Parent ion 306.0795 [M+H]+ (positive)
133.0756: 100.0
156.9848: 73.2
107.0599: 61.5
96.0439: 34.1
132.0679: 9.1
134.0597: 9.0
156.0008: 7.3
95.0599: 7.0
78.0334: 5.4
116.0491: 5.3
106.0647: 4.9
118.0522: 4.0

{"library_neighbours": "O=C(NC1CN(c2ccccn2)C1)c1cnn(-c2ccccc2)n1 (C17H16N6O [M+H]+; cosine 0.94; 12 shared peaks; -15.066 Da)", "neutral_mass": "305.0731", "formula": "C15H13ClFN3O", "fragments": "156.9848 C7H3ClFO+; 156.0008 C7H4ClFN+; 133.0756 C8H9N2+; 132.0679 C8H8N2+; 116.0491 C8H6N+; 107.0599 C6H7N2+; 95.0599 C5H7N2+; 78.0334 C5H4N+", "rdbe": "10", "smiles": "C1C(NC(=O)c2ccc(F)cc2Cl)CN1c1ccccn1", "name": "2-chloro-4-fluoro-N-[1-(pyridin-2-yl)azetidin-3-yl]benzamide", "instrument": "Orbitrap ID-X", "collision_energy": "60% (normalized)"}
